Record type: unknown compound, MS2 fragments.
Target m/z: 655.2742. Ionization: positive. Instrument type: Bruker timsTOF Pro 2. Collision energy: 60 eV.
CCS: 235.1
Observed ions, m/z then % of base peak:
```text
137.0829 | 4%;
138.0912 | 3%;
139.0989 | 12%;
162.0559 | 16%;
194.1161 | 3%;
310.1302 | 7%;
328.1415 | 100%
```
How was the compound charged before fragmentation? [2M+H]+
How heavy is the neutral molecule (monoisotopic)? 327.1331
Which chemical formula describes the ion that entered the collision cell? C32H35N10O6+
Suggest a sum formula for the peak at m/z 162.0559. C9H8NO2+
Q: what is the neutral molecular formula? C16H17N5O3
Substructure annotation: amide; benzene ring
Best-matching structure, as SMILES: Cc1nnc2n1CCN(C(=O)C(C)n1c(=O)oc3ccccc31)C2
